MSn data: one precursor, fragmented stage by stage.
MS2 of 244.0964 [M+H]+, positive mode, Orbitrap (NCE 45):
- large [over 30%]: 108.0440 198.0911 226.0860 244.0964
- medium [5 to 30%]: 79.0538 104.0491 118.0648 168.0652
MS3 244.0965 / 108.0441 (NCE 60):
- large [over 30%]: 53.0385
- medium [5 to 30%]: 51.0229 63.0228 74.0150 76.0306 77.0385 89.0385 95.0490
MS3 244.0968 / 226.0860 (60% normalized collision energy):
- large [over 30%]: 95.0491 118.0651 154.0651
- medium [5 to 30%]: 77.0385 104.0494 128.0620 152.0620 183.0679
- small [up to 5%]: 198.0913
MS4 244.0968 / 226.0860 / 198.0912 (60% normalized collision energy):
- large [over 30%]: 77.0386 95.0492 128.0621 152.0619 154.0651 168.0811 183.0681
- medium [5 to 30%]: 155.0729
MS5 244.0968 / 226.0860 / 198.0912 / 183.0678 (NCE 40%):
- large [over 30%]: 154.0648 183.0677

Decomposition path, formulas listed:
C14H14NO3+, minus C8H8O2 gives C6H6NO+
C14H14NO3+, minus H2O gives C14H12NO2+, minus CO gives C13H12NO+, minus CH3 gives C12H9NO+
FORMULA: C14H13NO3
SMILES: Cc1cc(=O)n(-c2ccccc2)c(C)c1C(=O)O
